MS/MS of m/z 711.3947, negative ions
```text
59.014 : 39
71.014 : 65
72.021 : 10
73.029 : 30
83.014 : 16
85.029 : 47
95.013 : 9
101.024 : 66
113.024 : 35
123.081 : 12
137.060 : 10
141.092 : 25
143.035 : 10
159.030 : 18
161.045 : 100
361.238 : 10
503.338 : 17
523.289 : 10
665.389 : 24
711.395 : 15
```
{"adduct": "[M+HCOO]-", "formula": "C36H58O11", "precursor_ion": "C37H59O13-", "fragments": "161.045 C6H9O5-, 141.092 C8H13O2-, 113.024 C5H5O3-, 101.024 C4H5O3-, 85.029 C4H5O2-, 73.029 C3H5O2-, 71.014 C3H3O2-, 59.014 C2H3O2-", "class": "Steroids and steroid derivatives / Steroidal glycosides", "groups": "ketone; alcohol; glycoside; steroid-type tetracycle; prenyl", "smiles": "C12=CCC3C(C)(C(=O)CC4(C)C(C(C)(O)C(O)CC=C(C)C)C(O)CC34C)C1CC(O)C(OC1OC(CO)C(O)C(O)C1O)C2(C)C", "instrument": "Orbitrap ID-X", "collision_energy": "NCE 20/30/60 merged"}
